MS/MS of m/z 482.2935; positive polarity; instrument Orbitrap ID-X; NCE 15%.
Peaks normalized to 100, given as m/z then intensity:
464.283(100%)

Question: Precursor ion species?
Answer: [M+H-H2O]+
Question: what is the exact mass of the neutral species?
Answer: 499.2968
Question: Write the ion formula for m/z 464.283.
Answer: C26H42NO4S+
Question: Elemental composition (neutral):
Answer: C26H45NO6S
Question: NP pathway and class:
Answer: Terpenoids; Steroids
Question: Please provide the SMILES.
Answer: CC(CCC(=O)NCCS(=O)(=O)O)C1CCC2C3C(O)CC4CC(O)CCC4(C)C3CCC12C
